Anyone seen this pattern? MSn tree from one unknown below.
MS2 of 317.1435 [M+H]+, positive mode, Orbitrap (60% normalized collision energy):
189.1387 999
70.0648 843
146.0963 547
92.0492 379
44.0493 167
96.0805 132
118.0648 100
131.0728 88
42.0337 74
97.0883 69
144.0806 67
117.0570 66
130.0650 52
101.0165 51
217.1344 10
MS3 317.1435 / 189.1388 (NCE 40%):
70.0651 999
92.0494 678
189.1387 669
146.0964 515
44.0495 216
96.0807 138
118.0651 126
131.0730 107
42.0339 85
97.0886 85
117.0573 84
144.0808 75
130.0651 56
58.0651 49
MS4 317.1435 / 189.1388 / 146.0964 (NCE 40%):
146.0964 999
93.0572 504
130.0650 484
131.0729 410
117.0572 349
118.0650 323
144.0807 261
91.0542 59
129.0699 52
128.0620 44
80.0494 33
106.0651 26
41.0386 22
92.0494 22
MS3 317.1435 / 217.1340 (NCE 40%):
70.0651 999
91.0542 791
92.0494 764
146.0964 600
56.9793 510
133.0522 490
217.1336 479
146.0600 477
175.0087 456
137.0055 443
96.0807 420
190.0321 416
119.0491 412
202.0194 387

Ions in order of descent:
C16H21N4OS+, minus C4H4N2OS gives C12H17N2+, minus C2H5N gives C10H12N+
C16H21N4OS+, minus C3H4N2S gives C13H17N2O+
Q: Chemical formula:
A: C16H20N4OS
Q: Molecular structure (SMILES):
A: O=C(CN1CCC(Cc2cccnc2)CC1)Nc1nccs1
